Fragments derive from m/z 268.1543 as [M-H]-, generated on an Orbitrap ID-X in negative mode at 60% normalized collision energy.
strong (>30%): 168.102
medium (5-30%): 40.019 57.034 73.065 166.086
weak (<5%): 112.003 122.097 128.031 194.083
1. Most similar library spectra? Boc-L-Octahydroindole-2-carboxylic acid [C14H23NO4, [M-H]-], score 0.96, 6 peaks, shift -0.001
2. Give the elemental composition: C14H23NO4
3. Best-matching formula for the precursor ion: C14H22NO4-
4. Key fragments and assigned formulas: 168.102 C9H14NO2-; 166.086 C9H12NO2-; 122.097 C8H12N-; 73.065 C4H9O-; 57.034 C3H5O-; 40.019 C2H2N-
5. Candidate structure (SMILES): CC(C)(C)OC(=O)N1CC2(CCCC2)CC1C(=O)O
